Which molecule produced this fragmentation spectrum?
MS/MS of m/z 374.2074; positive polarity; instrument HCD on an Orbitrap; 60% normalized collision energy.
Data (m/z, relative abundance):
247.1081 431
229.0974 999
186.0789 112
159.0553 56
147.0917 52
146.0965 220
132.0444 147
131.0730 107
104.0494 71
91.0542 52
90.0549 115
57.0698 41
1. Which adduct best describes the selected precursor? [M+H]+
2. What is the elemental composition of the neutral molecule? C20H27N3O4
3. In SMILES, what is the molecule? CCC(C)N(CC(=O)OC)C(=O)c1nn(-c2ccc(C(C)C)cc2)cc1O
